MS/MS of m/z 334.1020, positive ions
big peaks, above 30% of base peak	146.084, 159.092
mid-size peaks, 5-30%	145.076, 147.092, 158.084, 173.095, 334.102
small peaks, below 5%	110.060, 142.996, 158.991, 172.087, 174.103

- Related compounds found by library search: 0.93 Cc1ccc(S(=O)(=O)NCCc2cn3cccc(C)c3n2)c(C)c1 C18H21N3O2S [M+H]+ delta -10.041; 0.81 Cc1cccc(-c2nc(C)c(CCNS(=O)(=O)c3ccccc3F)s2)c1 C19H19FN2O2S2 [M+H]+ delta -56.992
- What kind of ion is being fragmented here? [M+H]+
- Possible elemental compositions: C16H16FN3O2S (0.0 ppm), C18H20ClNOS (-2.1 ppm), C12H19ClF3NO4 (-2.2 ppm); 35 CHNOPSFCl formulas within 5 ppm
- Write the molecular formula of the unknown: C16H16FN3O2S
- What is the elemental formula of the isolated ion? C16H17FN3O2S+
- What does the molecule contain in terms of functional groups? sulfonamide, benzene ring, pyridine, imidazole, aryl fluoride
- Proposed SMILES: O=S(=O)(NCCc1cn2ccc(C)cc2n1)c1ccc(F)cc1
- MS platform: Orbitrap ID-X
- Energy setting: 45% (normalized)
